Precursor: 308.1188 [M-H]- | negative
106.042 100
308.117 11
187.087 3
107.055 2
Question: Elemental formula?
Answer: C13H19N5O2S
Question: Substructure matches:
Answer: sulfonamide, imidazole, pyrimidine
Question: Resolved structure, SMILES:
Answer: Cc1cc(C)nc(NS(=O)(=O)c2cn(CC(C)C)cn2)n1
Question: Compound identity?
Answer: N-(4,6-dimethylpyrimidin-2-yl)-1-(2-methylpropyl)-1H-imidazole-4-sulfonamide
Question: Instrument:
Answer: Bruker timsTOF Pro 2
Question: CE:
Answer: 40 eV
Question: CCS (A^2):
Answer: 178.2
